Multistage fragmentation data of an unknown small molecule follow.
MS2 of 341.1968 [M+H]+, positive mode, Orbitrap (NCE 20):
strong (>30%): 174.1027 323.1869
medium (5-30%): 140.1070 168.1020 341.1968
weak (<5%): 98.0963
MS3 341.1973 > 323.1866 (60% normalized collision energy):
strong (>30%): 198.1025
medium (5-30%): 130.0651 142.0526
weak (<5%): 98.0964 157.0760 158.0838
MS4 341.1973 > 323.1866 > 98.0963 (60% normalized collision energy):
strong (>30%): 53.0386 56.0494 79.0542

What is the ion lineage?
C19H25N4O2+ -(H2O)-> C19H23N4O+ -(C13H11N3O)-> C6H12N+
From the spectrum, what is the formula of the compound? C19H24N4O2. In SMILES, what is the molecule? N(C(=O)C1(NC(C)=O)CCCCC1)c1cc(C)n(-c2ccccc2)n1. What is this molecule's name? 1-acetamido-N-(5-methyl-1-phenyl-1H-pyrazol-3-yl)cyclohexane-1-carboxamide.
